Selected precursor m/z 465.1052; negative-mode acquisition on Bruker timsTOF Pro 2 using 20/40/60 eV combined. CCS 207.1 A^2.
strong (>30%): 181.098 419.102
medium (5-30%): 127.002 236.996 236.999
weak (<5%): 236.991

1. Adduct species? [M+HCOO]-
2. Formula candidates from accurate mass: C21H22ClFN2O2S (-1.1 ppm), C12H22ClF5N2O6 (-3.9 ppm), C15H17F4N6O2P (-4.0 ppm), C15H24ClF3N2O4S (-6.5 ppm), C15H22Cl2F4N4O (-8.8 ppm); 243 CHNOPSFCl formulas within 10 ppm
3. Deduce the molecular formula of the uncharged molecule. C21H22ClFN2O2S
4. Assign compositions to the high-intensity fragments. 419.102 C21H21ClFN2O2S-, 181.098 C9H13N2O2-, 127.002 C6H4FS-
5. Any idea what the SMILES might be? c1cc(F)c(C(=O)NC2CCC(NC(C)=O)CC2)c(Sc2ccc(Cl)cc2)c1
